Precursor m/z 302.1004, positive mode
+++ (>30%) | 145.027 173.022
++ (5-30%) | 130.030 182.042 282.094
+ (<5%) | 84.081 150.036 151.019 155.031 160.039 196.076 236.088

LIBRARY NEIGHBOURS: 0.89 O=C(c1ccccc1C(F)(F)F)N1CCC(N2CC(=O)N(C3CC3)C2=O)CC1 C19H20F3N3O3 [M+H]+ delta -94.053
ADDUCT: [M+H]+
FORMULA: C14H14F3NO3
FRAGMENTS: 282.094 C14H14F2NO3+; 182.042 C9H6F2NO+; 173.022 C8H4F3O+; 145.027 C7H4F3+
NEUTRAL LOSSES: FH (hydrogen fluoride) to 282.094
SMILES: CC1(C(=O)O)CCN(C(=O)c2ccccc2C(F)(F)F)C1
INSTRUMENT: Bruker timsTOF Pro 2
COLLISION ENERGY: 40 eV
CCS: 157.6
